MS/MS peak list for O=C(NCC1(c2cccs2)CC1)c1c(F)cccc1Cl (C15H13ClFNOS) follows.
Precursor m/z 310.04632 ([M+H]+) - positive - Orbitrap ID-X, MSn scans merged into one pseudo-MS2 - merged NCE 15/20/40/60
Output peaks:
m/z|Abundance|label
53.03852|3|C4H5+
74.01497|20|C6H2+
86.96311|4|
93.01342|6|C6H2F+
94.02123|7|C6H3F+
97.01047|11|C5H5S+
108.98385|44|C6H2Cl+
109.01034|11|C6H5S+
111.02409|3|
128.99009|9|C6H3ClF+
137.04190|15|C8H9S+
147.00061|5|
156.98496|100|C7H3ClFO+
174.01158|32|C7H6ClFNO+
310.04623|13|C15H14ClFNOS+
